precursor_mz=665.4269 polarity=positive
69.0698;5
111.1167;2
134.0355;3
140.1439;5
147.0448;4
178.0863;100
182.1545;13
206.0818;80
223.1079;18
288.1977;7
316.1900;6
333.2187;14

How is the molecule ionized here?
[2M+H]+
Neutral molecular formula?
C19H28N2O3
Assign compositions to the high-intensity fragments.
333.2187 C19H29N2O3+; 223.1079 C11H15N2O3+; 206.0818 C11H12NO3+; 182.1545 C11H20NO+; 178.0863 C10H12NO2+
Q: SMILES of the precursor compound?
CN(C(=O)COc1ccc(CC(N)=O)cc1)C1CCCCCCC1
MS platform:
Bruker timsTOF Pro 2
CE:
60 eV
Collision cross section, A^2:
266.1
